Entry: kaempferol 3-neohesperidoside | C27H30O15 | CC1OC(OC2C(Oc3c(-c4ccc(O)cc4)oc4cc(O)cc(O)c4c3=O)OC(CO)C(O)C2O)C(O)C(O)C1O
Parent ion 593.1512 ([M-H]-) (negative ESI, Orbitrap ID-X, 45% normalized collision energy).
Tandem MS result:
227.0344 5
255.0290 17
256.0368 3
284.0315 100
285.0393 8
